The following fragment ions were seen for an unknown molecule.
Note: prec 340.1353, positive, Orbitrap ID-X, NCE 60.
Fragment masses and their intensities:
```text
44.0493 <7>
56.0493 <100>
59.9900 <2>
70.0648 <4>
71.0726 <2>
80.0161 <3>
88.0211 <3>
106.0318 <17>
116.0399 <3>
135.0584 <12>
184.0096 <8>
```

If [M+H]+ is correct, the neutral compound is 340.1353 - 1.0073 = 339.1280 Da.
A 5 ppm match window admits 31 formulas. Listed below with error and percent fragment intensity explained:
C13H18FN7OS +0.8 ppm, 100%
C12H25N3O4S2 -1.8 ppm, 100%
C10H19F2N7O2S -2.6 ppm, 100%
Tie-break: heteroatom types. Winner C12H25N3O4S2 (-1.8 ppm, RDBE 2); runner-up C13H18FN7OS needs more element kinds.
Going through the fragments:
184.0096 C4H10NO3S2+, loss of C8H16N2O
135.0584 C4H11N2OS+, loss of C8H15NO3S
116.0399 C4H8N2S+, loss of C8H18NO4S
106.0318 C3H8NOS+, loss of C9H18N2O3S
70.0648 C4H8N+, loss of C8H18N2O4S2
56.0493 C3H6N+, loss of C9H20N2O4S2
44.0493 C2H6N+, loss of C10H20N2O4S2
Which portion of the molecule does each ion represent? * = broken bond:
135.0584 *N=S1(=O)CCN(*)CC1
70.0648 *NCC(*)(C)C
Compound: CCC(C)(C)CNC(=O)N1CCS(=O)(=NS(C)(=O)=O)CC1; Formula: C12H25N3O4S2
